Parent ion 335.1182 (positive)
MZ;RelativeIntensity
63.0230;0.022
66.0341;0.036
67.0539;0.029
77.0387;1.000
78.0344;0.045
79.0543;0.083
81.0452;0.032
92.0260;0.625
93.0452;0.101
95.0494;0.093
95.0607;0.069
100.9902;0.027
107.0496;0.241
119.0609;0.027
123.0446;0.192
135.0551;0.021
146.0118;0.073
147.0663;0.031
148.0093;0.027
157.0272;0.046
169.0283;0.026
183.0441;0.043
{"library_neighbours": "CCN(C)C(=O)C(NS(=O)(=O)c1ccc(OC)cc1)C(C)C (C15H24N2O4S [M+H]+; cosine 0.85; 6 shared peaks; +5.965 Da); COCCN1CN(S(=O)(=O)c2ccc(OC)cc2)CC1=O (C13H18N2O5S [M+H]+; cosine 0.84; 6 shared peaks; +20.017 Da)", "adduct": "[M+H]+", "neutral_mass": "334.1100", "formula": "C15H18N4O3S", "precursor_ion": "C15H19N4O3S+", "fragments": "107.0496 C7H7O+; 93.0452 C5H5N2+; 77.0387 C6H5+", "diagnostic_ions": "77.0387 = phenyl", "rdbe": "9", "smiles": "COc1ccc(S(=O)(=O)N2CC(NCc3cncnc3)C2)cc1", "instrument": "Bruker timsTOF Pro 2", "collision_energy": "60 eV", "ccs": "174.1"}
